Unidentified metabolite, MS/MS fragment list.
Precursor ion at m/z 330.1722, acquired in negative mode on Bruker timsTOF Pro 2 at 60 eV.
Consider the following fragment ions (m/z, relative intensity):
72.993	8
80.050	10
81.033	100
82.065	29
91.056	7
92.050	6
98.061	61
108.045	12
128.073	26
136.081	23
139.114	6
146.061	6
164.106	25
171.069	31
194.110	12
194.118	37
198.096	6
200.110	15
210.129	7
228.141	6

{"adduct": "[M-H]-", "formula": "C19H25NO4", "groups": "carboxylic acid, amide, benzene ring", "smiles": "Cc1cccc(C2(NC(=O)C3CC(C)C(C(=O)O)O3)CCCC2)c1", "name": "rac-(2R,3R,5R)-3-methyl-5-{[1-(3-methylphenyl)cyclopentyl]carbamoyl}oxolane-2-carboxylic acid"}
